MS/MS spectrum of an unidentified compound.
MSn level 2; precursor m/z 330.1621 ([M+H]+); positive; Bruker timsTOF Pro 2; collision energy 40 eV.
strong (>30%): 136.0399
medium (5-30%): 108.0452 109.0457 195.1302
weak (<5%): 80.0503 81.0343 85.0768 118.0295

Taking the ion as [M+H]+, the neutral mass is 330.1621 - 1.0073 = 329.1548 Da.
Mass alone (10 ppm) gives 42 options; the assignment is C18H20FN3O2, error +2.6 ppm, RDBE 10.
Fragments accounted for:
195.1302 C11H16FN2+, loss of C7H5NO2
136.0399 C7H6NO2+, loss of C11H15FN2
109.0457 C7H6F+, loss of C11H15N3O2; fluorobenzyl
Give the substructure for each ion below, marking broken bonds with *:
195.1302 *N1CCN(Cc2cccc(F)c2)CC1
136.0399 *C(=O)c1c[nH]c(=O)cc1C
109.0457 *Cc1cccc(F)c1
Our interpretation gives 5-{4-[(3-fluorophenyl)methyl]piperazine-1-carbonyl}-4-methyl-1,2-dihydropyridin-2-one (C18H20FN3O2): c1[nH]c(=O)cc(C)c1C(=O)N1CCN(Cc2cccc(F)c2)CC1
